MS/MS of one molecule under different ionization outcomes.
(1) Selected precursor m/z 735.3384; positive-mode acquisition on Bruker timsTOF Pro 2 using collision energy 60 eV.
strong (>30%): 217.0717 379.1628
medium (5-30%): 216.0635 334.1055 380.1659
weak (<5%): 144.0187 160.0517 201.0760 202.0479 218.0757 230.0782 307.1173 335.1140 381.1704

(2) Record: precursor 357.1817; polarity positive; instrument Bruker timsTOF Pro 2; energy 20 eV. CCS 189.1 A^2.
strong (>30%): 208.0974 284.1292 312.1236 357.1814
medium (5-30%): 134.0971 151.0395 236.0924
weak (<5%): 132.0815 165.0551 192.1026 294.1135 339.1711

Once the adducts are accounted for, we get 356.1746 from 735.3384 as [2M+Na]+, 356.1744 from 357.1817 as [M+H]+.
Question: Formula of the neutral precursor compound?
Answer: C20H24N2O4
Question: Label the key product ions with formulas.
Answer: from the [M+H]+ precursor, 312.1236 C18H18NO4+, 284.1292 C17H18NO3+, 236.0924 C12H14NO4+, 208.0974 C11H14NO3+, 151.0395 C8H7O3+
Question: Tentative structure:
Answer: CCc1ccc(NC(=O)COc2c(OC)cccc2C(=O)N(C)C)cc1
